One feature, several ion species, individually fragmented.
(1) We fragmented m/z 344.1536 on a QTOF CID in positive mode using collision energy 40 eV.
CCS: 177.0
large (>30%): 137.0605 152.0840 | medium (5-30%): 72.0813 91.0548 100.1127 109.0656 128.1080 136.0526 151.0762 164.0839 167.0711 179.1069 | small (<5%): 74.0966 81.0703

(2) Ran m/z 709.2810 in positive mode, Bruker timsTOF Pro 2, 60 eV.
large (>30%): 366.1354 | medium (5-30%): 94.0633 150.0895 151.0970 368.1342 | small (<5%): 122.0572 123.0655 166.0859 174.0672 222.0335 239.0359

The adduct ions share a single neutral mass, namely 343.1463 from 344.1536 as [M+H]+, 343.1459 from 709.2810 as [2M+Na]+.
Q: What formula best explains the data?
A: C16H25NO5S
Q: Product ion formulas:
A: from the [2M+Na]+ precursor, 366.1354 C16H25NNaO5S+, 239.0359 C9H12NaO4S+, 150.0895 C7H13NNaO+, 94.0633 C4H9NNa+
Q: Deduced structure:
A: CCN(CC)C(=O)C(C)S(=O)(=O)c1cc(OC)c(OC)cc1C
